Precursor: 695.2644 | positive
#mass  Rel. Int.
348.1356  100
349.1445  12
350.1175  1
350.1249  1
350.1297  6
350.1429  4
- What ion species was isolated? [2M+H]+
- Top-ranked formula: C15H20F3N3OS
- Instrument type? Bruker timsTOF Pro 2
- Energy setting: 20 eV
- CCS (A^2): 248.4
